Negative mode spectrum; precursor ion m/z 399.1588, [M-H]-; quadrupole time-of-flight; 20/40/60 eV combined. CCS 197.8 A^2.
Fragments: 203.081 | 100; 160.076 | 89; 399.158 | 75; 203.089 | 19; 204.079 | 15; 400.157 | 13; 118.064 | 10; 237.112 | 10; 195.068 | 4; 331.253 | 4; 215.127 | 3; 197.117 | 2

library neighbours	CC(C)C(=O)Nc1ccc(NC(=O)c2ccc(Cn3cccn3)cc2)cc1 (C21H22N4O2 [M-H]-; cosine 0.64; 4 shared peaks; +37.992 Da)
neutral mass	400.1666
candidate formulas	C11H23ClF2N10O2 (-0.3 ppm), C21H25ClN4O2 (-1.3 ppm), C18H25F5O4 (-3.1 ppm), C14H27F3N6S2 (-7.5 ppm); 123 CHNOPSFCl formulas within 10 ppm
formula	C21H25ClN4O2
smiles	CC(=O)Nc1cccc(C(C)NC(=O)N2CCN(c3cccc(Cl)c3)CC2)c1
